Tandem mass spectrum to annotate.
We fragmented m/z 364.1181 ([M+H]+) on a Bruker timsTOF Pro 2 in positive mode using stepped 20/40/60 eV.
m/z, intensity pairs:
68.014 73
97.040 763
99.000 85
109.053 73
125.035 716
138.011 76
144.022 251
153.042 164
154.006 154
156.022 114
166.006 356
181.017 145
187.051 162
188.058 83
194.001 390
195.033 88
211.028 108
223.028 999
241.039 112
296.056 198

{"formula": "C16H18ClN5O3", "smiles": "NC(=O)Cn1cc(C(=O)Nc2cc(Cl)ccc2OCC2CCC2)nn1"}
